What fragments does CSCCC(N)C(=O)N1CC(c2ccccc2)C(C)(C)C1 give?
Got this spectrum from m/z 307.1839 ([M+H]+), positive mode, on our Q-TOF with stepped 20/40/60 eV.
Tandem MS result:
#m/z	rel. int.
91.055	15
104.053	64
117.070	11
174.128	16
176.144	100
231.149	12
259.181	67
307.184	67
Collision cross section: 180.9
